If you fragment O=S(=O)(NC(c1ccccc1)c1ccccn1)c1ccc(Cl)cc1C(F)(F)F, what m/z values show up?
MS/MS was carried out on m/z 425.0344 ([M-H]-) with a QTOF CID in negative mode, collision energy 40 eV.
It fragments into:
102.0348 25
103.0297 9
178.9877 100
181.0756 3
192.9895 3
194.9820 4
425.0347 5
Collision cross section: 186.2
